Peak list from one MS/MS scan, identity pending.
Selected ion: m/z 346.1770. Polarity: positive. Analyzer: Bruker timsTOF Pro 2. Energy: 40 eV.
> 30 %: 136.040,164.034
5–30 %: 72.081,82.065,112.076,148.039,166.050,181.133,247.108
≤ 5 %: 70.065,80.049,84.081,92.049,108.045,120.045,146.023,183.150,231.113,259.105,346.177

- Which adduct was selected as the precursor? [M+H]+
- Which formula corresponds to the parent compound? C18H23N3O4
- double_bond_equivalents: 9
- Molecular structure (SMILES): Cc1ncc(C(=O)O)cc1C(=O)N1CCC(C(=O)N2CCCC2)CC1
